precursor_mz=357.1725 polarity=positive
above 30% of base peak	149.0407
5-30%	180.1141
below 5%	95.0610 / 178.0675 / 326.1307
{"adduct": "[M+H]+", "neutral_mass": "356.1649", "candidate_formulas": "C19H21FN4O2 (+1.0 ppm), C12H29N4O4PS (+1.4 ppm), C12H18F2N10O (+5.4 ppm); 61 CHNOPSFCl formulas within 10 ppm", "formula": "C19H21FN4O2", "fragments": "149.0407 C9H6FO+", "smiles": "CN1C(=O)CC(CNCc2cc3cc(F)ccc3o2)C1c1cnn(C)c1", "instrument": "Bruker timsTOF Pro 2", "collision_energy": "20 eV", "ccs": "188.7"}
